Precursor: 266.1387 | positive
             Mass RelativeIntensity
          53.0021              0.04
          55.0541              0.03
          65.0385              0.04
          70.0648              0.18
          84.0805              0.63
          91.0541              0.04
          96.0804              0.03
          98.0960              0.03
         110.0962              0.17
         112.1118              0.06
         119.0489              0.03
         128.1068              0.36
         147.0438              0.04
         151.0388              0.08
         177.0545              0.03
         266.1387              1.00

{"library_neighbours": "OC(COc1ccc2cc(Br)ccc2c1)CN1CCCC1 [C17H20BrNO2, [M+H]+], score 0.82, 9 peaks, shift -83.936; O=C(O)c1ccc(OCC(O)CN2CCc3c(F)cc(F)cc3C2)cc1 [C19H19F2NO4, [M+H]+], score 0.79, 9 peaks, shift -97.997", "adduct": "[M+H]+", "formula": "C14H19NO4", "fragments": "128.1068 C7H14NO+, 84.0805 C5H10N+, 70.0648 C4H8N+", "smiles": "OC(COc1ccc2c(c1)OCO2)CN1CCCC1", "instrument": "Orbitrap ID-X, MSn scans merged into one pseudo-MS2", "collision_energy": "NCE 20/40/45/60 merged"}
